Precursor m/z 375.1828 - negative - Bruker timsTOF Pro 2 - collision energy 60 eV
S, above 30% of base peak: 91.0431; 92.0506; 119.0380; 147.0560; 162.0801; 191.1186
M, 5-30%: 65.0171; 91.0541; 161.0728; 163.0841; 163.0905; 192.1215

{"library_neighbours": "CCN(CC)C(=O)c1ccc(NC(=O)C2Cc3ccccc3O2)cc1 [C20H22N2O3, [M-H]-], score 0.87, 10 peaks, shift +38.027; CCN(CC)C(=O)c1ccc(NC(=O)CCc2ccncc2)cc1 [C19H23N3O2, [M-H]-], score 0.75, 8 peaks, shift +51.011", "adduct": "[M-H]-", "formula": "C22H24N4O2", "precursor_ion": "C22H23N4O2-", "fragments": "191.1186 C11H15N2O-, 162.0801 C9H10N2O-, 91.0431 C6H5N-", "smiles": "CCN(CC)C(=O)c1ccc(NC(=O)c2cnn(Cc3ccccc3)c2)cc1"}
